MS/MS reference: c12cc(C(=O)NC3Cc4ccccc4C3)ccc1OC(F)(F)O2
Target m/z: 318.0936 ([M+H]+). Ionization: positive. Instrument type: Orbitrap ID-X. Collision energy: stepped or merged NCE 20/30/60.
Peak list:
>30%: [117.070 [C9H9+]]
5-30%: [91.054 [C7H7+], 115.054 [C9H7+], 185.005 [C8H3F2O3+], 202.031 [C8H6F2NO3+], 318.094 [C17H14F2NO3+]]
<5%: [44.013 [CH2NO+], 139.019 [C7H4FO2+]]
